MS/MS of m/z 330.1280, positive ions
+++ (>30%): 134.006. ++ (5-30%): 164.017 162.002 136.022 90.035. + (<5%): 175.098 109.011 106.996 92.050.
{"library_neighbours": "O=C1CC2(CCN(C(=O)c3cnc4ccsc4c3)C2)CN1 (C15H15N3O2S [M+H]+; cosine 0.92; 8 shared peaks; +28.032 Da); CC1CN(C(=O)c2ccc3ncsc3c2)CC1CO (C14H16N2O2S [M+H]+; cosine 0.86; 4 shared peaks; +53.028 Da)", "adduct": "[M+H]+", "formula": "C17H19N3O2S", "smiles": "C1CN(C)C(=O)C12CCN(C(=O)c1cnc3ccsc3c1)CC2", "name": "2-methyl-8-{thieno[3,2-b]pyridine-6-carbonyl}-2,8-diazaspiro[4.5]decan-1-one", "instrument": "Bruker timsTOF Pro 2", "collision_energy": "60 eV", "ccs": "178.7"}
